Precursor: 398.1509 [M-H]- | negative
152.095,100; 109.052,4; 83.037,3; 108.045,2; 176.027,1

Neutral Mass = 399.1574
Formula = C19H22ClN7O
Smiles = Cc1nn(-c2ccc(Cl)cc2)c(C)c1CC(=O)N1CCN(c2nc[nH]n2)CC1
Instrument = Bruker timsTOF Pro 2
Collision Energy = 40 eV
Ccs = 192.3
